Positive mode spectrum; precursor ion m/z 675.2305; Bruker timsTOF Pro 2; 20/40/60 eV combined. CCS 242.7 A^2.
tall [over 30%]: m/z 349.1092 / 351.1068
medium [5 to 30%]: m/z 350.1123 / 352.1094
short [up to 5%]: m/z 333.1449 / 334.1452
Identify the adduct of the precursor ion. [2M+Na]+. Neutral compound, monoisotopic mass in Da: 326.1197. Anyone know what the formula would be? C16H20ClFN2O2.
